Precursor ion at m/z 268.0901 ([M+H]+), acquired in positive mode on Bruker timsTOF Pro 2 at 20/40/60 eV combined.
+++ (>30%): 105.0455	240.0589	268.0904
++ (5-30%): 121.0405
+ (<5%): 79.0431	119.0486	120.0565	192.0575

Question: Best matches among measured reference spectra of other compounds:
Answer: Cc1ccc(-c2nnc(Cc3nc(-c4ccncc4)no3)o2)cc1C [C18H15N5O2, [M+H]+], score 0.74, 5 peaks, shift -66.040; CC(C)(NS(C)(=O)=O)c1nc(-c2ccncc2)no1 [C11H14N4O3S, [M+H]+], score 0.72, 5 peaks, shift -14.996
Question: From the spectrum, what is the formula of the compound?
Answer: C12H11F2N3O2
Question: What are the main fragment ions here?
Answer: 240.0589 C10H8F2N3O2+
Question: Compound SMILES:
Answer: OC1(C(F)(F)c2nc(-c3ccncc3)no2)CCC1
Question: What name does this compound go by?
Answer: 1-{difluoro[3-(pyridin-4-yl)-1,2,4-oxadiazol-5-yl]methyl}cyclobutan-1-ol
